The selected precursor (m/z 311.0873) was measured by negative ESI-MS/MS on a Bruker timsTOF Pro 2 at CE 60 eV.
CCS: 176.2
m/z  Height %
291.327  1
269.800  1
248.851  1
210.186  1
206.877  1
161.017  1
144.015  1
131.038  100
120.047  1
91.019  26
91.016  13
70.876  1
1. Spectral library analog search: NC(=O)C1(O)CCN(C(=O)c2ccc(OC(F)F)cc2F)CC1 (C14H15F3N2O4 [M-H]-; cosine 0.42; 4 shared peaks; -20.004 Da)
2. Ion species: [M-H]-
3. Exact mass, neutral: 312.0944
4. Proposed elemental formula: C14H17FN2O3S
5. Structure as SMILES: CC(=O)Nc1cc(S(=O)(=O)N2CCCC3CC32)ccc1F
